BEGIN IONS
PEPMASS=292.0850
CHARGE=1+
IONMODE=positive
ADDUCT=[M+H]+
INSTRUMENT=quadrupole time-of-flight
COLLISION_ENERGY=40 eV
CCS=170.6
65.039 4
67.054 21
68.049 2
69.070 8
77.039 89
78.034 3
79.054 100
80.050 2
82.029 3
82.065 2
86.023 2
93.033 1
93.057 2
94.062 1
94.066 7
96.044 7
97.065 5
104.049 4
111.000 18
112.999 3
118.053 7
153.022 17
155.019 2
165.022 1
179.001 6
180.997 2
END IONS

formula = C14H14ClN3O2
name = [(1R,5S,6R)-3-[3-(3-chlorophenyl)-1,2,4-oxadiazol-5-yl]-3-azabicyclo[3.1.0]hexan-6-yl]methanol
smiles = OCC1C2CN(c3nc(-c4cccc(Cl)c4)no3)CC12
